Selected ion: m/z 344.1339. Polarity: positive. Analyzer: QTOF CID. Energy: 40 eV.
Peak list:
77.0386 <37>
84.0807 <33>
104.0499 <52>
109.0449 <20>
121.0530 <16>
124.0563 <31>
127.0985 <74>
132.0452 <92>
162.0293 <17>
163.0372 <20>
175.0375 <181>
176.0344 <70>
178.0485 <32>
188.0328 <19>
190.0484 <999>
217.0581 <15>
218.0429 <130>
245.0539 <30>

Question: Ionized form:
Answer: [M+H]+
Question: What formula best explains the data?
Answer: C14H16F3N5O2
Question: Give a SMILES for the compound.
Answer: CC(C)(C)c1nnnn1CC(=O)Nc1ccc(OC(F)(F)F)cc1
